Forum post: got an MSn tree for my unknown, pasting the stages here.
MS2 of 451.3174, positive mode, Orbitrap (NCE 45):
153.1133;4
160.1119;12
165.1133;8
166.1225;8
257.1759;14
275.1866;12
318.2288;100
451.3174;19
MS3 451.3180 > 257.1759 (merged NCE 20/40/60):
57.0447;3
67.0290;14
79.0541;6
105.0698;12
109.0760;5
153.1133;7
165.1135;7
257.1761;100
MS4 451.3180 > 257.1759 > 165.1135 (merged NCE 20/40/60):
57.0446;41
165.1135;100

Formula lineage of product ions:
C26H39N6O+ -(C11H18N2O)-> C15H21N4+ -(C7H8)-> C8H13N4+
{"adduct": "[M+H]+", "formula": "C26H38N6O", "name": "3-{1-[6-(PROPYLAMINO)PYRIMIDIN-4-YL]PIPERIDIN-4-YL}-N-[2-(1,2,3,4-TETRAHYDROISOQUINOLIN-2-YL)ETHYL]PROPANAMIDE", "smiles": "CCCNc1cc(N2CCC(CCC(=O)NCCN3CCc4ccccc4C3)CC2)ncn1"}
